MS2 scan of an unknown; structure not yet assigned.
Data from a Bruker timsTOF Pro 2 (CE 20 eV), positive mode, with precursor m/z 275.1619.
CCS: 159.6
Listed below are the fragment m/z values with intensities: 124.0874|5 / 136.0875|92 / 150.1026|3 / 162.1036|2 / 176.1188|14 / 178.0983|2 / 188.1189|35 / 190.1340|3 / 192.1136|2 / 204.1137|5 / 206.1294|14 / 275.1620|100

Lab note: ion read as [M+H]+, so M = 275.1619 - 1.0073 = 274.1546 Da.
There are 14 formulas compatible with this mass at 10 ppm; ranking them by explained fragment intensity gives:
C13H18N6O +1.5 ppm, 100%
C17H22O3 -8.3 ppm, 100%
C10H19FN6O2 -2.7 ppm, 99%
C15H21F3O +0.6 ppm, 80%
Coverage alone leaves C13H18N6O and C17H22O3 tied. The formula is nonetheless C13H18N6O (+1.5 ppm, RDBE 8).
Major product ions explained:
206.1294 C11H16N3O+, loss of C2H3N3
188.1189 C11H14N3+, loss of C2H5N3O
176.1188 C10H14N3+, loss of C3H5N3O
136.0875 C7H10N3+, loss of C6H9N3O
124.0874 C6H10N3+, loss of C7H9N3O
Output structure Cc1cnc(N2CCC(O)(Cn3ccnn3)C2)nc1C, formula C13H18N6O.
